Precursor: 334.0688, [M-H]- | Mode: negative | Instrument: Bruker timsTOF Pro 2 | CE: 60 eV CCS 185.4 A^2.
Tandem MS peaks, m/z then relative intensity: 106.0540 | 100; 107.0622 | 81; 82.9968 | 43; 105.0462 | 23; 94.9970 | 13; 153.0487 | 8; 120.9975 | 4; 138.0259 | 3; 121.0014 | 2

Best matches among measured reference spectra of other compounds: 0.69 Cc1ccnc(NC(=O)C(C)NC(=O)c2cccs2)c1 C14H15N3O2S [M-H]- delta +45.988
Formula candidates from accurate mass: C15H17N3O2S2 (-0.4 ppm), C7H10F5N7O3 (-1.3 ppm), C23H13NS (-2.4 ppm); 90 CHNOPSFCl formulas within 10 ppm
Best-fit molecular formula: C15H17N3O2S2
Which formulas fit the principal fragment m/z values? 107.0622 C6H7N2-, 106.0540 C6H6N2-, 105.0462 C6H5N2-, 94.9970 C5H3S-, 82.9968 C4H3S-
For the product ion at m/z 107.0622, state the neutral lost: C9H9NO2S2
Common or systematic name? N-{4-[(methylsulfanyl)methyl]pyridin-2-yl}-2-[(thiophen-2-yl)formamido]propanamide
Assigned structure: CSCc1ccnc(NC(=O)C(C)NC(=O)c2cccs2)c1
